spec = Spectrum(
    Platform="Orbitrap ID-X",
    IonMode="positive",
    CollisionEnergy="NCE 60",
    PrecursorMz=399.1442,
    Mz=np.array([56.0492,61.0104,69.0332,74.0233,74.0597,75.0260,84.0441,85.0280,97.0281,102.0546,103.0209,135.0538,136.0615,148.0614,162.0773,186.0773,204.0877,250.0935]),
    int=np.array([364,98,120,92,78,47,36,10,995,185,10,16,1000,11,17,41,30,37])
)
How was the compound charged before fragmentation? [M]+. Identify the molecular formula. C15H23N6O5S+. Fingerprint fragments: 136.0615 = protonated adenine. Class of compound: Nucleosides, nucleotides, and analogues > 5-deoxyribonucleosides > 5-deoxy-5-thionucleosides. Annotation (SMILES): C[S+](CCC(N)C(=O)O)CC1OC(n2cnc3c(N)ncnc32)C(O)C1O. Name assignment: S-adenosyl-L-methionine. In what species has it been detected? Homo sapiens, Arabidopsis thaliana.
